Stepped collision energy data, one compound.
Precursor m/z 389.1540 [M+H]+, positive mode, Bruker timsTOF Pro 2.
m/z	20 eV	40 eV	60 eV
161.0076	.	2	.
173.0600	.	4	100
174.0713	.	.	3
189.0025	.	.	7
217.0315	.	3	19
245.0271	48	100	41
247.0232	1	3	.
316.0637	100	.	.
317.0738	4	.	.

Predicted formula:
C20H24N2O4S
Annotated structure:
CN(CC(=O)NC(C)(C)C)C(=O)c1ccc(-c2ccc3c(c2)OCCO3)s1
